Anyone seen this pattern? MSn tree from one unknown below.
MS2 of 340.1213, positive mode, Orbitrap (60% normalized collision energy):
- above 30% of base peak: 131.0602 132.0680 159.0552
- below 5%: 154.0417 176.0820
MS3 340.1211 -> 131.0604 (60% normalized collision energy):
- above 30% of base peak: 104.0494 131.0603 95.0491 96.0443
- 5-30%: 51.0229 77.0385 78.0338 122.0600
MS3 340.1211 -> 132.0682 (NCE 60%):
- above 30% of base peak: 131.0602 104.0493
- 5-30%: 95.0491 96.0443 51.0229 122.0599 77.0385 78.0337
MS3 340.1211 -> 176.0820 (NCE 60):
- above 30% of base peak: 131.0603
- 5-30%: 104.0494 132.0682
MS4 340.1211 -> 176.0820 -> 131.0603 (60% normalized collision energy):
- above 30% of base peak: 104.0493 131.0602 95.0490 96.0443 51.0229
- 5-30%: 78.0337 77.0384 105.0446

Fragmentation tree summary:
C19H19ClN3O+ -(C11H12ClNO)-> C8H7N2+
C19H19ClN3O+ -(C11H11ClNO)-> C8H8N2+
C19H19ClN3O+ -(C10H9Cl)-> C9H10N3O+ -(CH3NO)-> C8H7N2+
1. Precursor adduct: [M+H]+
2. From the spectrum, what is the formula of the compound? C19H18ClN3O
3. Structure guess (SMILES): O=C(Cc1c[nH]c2ncccc12)NC1(c2ccc(Cl)cc2)CCC1
4. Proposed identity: N-[1-(4-chlorophenyl)cyclobutyl]-2-{1H-pyrrolo[2,3-b]pyridin-3-yl}acetamide
